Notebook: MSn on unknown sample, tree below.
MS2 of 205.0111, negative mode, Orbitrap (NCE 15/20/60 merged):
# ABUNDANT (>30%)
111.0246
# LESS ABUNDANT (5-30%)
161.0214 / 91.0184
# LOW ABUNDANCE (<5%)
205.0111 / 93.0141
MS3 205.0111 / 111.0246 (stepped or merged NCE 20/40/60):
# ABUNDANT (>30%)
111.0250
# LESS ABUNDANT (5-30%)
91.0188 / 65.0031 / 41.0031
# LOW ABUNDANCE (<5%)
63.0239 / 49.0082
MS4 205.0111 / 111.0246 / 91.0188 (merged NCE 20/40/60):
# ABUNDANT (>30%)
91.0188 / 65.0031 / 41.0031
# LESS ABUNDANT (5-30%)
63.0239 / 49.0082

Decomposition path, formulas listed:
C8H4F3O3-, minus C2F2O2 gives C6H4FO-, minus FH gives C6H3O-
What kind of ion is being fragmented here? [M-H]-
Molecular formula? C8H5F3O3
Structure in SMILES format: O=C(O)c1ccc(F)cc1OC(F)F
Proposed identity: 2-(difluoromethoxy)-4-fluorobenzoic acid
